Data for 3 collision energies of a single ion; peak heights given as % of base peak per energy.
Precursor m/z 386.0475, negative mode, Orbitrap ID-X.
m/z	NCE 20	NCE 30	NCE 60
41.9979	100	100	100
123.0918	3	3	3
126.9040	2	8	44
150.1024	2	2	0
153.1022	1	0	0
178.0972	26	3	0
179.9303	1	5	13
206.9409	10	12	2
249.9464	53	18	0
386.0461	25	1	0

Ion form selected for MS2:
[M-H]-
What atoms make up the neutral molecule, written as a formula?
C13H18IN5O
Assigned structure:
Cn1ncc(I)c1C(=O)NCc1cc(C(C)(C)C)n[nH]1
